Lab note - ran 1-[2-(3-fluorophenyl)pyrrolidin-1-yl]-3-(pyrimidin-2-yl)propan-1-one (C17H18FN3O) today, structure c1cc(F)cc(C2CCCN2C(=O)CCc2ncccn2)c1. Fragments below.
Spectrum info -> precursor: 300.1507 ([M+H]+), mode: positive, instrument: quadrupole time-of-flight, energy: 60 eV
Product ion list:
S, > 30 % | 107.061
M, 5–30 % | 79.030, 80.050, 135.055
W, ≤ 5 % | 78.035, 109.045
Collision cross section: 168.7
